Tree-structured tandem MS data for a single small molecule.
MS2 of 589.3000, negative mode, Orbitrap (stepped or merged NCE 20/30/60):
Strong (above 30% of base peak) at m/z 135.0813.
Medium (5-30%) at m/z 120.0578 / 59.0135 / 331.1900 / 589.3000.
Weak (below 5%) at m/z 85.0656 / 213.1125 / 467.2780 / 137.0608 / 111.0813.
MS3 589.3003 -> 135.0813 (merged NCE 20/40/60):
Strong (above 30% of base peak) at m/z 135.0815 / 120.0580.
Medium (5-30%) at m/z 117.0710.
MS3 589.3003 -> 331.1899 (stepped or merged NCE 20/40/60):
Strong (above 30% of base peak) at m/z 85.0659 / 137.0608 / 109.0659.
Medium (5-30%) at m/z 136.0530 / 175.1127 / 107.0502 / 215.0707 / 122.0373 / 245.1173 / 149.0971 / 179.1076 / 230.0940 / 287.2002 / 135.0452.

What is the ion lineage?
C32H45O10- -(C23H34O9)-> C9H11O-
C32H45O10- -(C12H18O6)-> C20H27O4-
Ionization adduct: [M-H]-
Best-fit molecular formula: C32H46O10
Ontology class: Prenol lipids / Triterpenoids
Predicted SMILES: CC(=O)OC(C)(C)C=CC(=O)C(C)(O)C1C(O)CC2(C)C3CC=C(C(C)(C)C(=O)O)C(CC(=O)O)C3(C)C(=O)CC12C
